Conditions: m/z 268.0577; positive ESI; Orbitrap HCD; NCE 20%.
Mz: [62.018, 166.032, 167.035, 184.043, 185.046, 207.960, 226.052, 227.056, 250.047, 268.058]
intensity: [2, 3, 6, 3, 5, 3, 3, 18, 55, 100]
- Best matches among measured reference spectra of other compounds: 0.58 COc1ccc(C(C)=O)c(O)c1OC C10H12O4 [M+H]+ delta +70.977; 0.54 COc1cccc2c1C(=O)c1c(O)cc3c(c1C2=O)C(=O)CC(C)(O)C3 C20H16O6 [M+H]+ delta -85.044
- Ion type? [M+Na]+
- Determine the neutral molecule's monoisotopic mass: 245.0688
- Suggest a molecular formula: C13H11NO4
- Annotated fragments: 250.047 C13H9NNaO3+; 227.056 C11H10NNaO3+
- Report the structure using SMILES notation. O=c1[nH]c(-c2ccccc2OC)ccc1C(=O)O
